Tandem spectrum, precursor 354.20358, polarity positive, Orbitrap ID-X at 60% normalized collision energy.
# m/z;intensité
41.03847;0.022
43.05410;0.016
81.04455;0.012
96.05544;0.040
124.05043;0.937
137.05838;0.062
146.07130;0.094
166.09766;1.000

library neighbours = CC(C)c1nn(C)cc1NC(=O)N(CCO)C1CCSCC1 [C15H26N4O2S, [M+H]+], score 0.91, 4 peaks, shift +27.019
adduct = [M+H]+
formula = C18H23N7O
smiles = CCCc1cc(NC(=O)N2CCN(c3ccc(C#N)cn3)CC2)n(C)n1
